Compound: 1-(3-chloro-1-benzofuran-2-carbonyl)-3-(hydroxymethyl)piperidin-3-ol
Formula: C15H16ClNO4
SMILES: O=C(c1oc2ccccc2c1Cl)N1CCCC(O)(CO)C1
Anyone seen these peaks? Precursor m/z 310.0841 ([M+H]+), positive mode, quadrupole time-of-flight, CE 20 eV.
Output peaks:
strong (>30%): 178.9902 [C9H4ClO2+] 262.0636 [C14H13ClNO2+] 274.0628 [C15H13ClNO2+] 292.0740 [C15H15ClNO3+] 310.0848 [C15H17ClNO4+]
CCS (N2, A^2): 165.4
